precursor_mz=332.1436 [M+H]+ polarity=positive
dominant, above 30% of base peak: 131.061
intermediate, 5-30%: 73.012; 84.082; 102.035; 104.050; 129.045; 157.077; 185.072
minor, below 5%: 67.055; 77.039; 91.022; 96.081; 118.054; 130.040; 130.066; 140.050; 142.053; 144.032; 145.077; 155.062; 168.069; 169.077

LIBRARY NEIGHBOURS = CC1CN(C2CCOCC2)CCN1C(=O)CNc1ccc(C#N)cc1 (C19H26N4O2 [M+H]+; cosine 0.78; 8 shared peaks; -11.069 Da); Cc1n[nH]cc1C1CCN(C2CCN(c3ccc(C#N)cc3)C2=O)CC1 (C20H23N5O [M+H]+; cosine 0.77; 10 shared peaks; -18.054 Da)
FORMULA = C17H21N3O2S
PRECURSOR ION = C17H22N3O2S+
SMILES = CC1CN(C2CCN(c3ccc(C#N)cc3)C2=O)CC(C)S1=O
NAME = 4-[3-(2,6-dimethyl-1-oxo-1lambda4-thiomorpholin-4-yl)-2-oxopyrrolidin-1-yl]benzonitrile
INSTRUMENT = Bruker timsTOF Pro 2
COLLISION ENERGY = 60 eV
CCS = 186.1
